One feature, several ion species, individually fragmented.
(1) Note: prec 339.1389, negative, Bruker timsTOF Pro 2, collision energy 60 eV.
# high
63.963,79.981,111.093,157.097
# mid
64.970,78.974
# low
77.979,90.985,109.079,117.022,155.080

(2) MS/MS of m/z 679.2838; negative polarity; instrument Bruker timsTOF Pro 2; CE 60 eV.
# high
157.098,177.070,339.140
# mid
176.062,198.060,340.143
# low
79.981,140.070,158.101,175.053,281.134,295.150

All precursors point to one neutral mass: 340.1462 from 339.1389 as [M-H]-, 340.1455 from 679.2838 as [2M-H]-.
Question: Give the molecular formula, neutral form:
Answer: C16H24N2O4S
Question: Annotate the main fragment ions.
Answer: from the [2M-H]- precursor, 198.060 C9H12NO2S-, 177.070 C6H13N2O2S-, 176.062 C6H12N2O2S-, 157.098 C7H13N2O2-, 79.981 H2NO2S-
Question: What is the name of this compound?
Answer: 2-{4-[(2,6-dimethylphenyl)methanesulfonamido]piperidin-1-yl}acetic acid
Question: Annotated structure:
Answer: Cc1cccc(C)c1CS(=O)(=O)NC1CCN(CC(=O)O)CC1
